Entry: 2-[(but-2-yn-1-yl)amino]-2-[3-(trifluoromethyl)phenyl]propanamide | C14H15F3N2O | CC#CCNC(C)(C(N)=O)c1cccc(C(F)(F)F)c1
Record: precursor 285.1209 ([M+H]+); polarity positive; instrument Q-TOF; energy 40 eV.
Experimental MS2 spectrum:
strong (>30%): 188.069 [C9H9F3N+]
medium (5-30%): 171.042 [C9H6F3+] 196.057 [C10H8F2NO+] 240.099 [C13H13F3N+]
weak (<5%): 151.036 [C9H5F2+] 159.042 167.031 168.062 [C9H8F2N+] 200.068 [C10H9F3N+] 216.064 [C10H9F3NO+] 225.076 [C12H10F3N+]
